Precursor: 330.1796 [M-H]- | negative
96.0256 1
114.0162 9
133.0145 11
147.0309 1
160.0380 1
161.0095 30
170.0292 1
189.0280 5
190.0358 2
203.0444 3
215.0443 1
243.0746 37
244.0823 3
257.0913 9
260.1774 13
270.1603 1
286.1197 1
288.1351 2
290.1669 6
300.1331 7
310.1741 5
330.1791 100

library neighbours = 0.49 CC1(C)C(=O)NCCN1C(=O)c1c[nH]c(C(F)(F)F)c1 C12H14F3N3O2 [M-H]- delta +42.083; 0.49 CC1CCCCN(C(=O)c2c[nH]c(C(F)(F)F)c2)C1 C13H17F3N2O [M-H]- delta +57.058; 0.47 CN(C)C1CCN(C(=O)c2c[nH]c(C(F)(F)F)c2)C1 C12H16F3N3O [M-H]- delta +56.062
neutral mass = 331.1871
formula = C16H24F3N3O
precursor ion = C16H23F3N3O-
fragments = 260.1774 C15H22N3O-, 257.0913 C12H12F3N2O-, 243.0746 C11H10F3N2O-, 161.0095 C6H2F3NO-, 133.0145 C5H2F3N-
smiles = CC(C)N(C)CC1CCN(C(=O)c2c[nH]c(C(F)(F)F)c2)CC1
instrument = Bruker timsTOF Pro 2
collision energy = 40 eV
ccs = 187.3
